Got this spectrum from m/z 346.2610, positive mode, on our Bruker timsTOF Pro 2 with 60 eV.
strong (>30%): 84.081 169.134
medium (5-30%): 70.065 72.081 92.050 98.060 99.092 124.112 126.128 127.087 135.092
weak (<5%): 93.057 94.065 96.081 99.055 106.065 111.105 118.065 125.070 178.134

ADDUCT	[M+H]+
FORMULA	C19H31N5O
SMILES	CC(CNC(=O)N1CCN(Cc2ccccn2)CC1)CN1CCCC1
